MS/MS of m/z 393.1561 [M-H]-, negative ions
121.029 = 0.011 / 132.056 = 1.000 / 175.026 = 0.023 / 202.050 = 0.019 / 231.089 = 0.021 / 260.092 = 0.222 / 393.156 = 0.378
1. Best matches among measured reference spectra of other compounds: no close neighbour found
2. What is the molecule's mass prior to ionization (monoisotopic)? 394.1641
3. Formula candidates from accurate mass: C11H28F2N6O3S2 (+0.4 ppm), C11H28FN4O8P (+1.3 ppm), C21H22N4O4 (-1.8 ppm), C15H27ClF4N2O3 (-3.2 ppm), C16H31ClF3O3P (-4.5 ppm); 61 CHNOPSFCl formulas within 5 ppm
4. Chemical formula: C21H22N4O4
5. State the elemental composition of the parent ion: C21H21N4O4-
6. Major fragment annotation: 260.092 C14H14NO4-
7. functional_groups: amide; benzene ring; imidazole
8. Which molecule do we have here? N-(1H-1,3-BENZODIAZOL-2-YL)-2-[(2H-1,3-BENZODIOXOL-5-YL)FORMAMIDO]-3-METHYLPENTANAMIDE
9. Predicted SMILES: CCC(C)C(NC(=O)c1ccc2c(c1)OCO2)C(=O)Nc1nc2ccccc2[nH]1
10. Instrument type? Orbitrap ID-X
11. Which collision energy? NCE 20/30/60 merged
